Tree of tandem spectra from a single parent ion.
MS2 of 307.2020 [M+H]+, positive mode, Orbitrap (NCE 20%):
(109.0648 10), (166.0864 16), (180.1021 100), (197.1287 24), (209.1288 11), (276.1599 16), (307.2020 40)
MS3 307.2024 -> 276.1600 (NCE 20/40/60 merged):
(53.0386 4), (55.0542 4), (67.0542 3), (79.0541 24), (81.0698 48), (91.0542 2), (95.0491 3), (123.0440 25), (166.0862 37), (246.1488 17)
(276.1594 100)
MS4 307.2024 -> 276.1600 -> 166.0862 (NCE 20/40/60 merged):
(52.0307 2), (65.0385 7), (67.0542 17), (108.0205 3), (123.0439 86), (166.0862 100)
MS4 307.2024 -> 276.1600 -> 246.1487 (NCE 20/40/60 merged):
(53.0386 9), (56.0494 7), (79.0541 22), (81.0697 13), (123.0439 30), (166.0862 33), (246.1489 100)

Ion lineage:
C17H27N2O3+ -(CH5N)-> C16H22NO3+ -(C7H10O)-> C9H12NO2+
C17H27N2O3+ -(CH5N)-> C16H22NO3+ -(CH2O)-> C15H20NO2+
- So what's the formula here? C17H26N2O3
- SMILES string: CCc1ccc(C(=O)N2CCN(C)C3(CCOCC3)CC2)o1
